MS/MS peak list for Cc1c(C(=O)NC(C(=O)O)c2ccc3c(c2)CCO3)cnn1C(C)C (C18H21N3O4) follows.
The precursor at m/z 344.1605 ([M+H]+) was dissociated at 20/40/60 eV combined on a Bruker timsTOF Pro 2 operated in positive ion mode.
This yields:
over 30%: 344.161 [C18H22N3O4+] 302.114 [C15H16N3O4+] 177.055 [C10H9O3+] 149.060 [C9H9O2+]. 5 to 30%: 148.076 [C9H10NO+] 126.067 [C5H8N3O+] 121.065 [C8H9O+] 109.040 [C5H5N2O+] 103.054 [C8H7+] 83.061 [C4H7N2+] 77.039 [C6H5+]. up to 5%: 93.070 [C7H9+].
